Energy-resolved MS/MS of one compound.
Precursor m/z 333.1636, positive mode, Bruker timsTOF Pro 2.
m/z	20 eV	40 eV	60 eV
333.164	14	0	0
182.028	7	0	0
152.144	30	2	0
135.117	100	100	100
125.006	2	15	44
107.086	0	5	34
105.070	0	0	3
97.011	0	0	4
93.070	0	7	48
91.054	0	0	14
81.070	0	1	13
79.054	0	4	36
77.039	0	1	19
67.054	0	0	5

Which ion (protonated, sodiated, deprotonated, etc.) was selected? [M+H]+. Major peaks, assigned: 152.144 C10H18N+, 135.117 C10H15+, 125.006 C6H5OS+, 107.086 C8H11+, 93.070 C7H9+, 81.070 C6H9+, 79.054 C6H7+. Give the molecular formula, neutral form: C18H24N2O2S. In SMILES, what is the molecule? Cc1ccc(C(=O)NCC(=O)NC23CC4CC(CC(C4)C2)C3)s1.
